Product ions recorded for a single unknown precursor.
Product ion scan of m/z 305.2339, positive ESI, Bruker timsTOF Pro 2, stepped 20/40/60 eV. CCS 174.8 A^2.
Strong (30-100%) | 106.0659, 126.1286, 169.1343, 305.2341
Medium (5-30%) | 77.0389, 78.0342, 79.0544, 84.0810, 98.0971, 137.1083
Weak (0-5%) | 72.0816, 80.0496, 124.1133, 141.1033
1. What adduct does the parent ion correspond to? [M+H]+
2. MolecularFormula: C17H28N4O
3. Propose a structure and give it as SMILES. CCCN1CCC(NC(=O)N(C)C(C)c2cccnc2)CC1
